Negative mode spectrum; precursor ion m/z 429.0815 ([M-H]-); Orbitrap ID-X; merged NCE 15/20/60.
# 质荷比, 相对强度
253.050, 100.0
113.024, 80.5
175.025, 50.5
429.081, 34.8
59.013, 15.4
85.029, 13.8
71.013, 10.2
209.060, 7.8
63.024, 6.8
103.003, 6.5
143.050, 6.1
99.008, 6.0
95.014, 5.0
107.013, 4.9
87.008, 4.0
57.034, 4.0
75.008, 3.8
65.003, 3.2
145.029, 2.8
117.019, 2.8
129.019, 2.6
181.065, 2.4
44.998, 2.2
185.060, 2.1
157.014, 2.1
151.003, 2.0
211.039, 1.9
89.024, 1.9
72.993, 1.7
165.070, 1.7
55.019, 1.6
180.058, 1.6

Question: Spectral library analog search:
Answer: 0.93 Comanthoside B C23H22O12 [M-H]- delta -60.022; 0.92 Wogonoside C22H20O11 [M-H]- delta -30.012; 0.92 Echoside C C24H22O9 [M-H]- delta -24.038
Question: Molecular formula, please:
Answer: C21H18O10
Question: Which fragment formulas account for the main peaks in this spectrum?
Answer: 253.050 C15H9O4-, 175.025 C6H7O6-, 113.024 C5H5O3-, 85.029 C4H5O2-, 59.013 C2H3O2-
Question: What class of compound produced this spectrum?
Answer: Phenylpropanoids and polyketides > Flavonoids > Flavonoid glycosides
Question: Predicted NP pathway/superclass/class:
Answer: Shikimates and Phenylpropanoids; Flavonoids
Question: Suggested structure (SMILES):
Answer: O=C(O)C1OC(Oc2cc(O)c3c(=O)cc(-c4ccccc4)oc3c2)C(O)C(O)C1O
Question: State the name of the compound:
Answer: Chrysin 7-glucuronide
Question: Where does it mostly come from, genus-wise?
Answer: Scutellaria
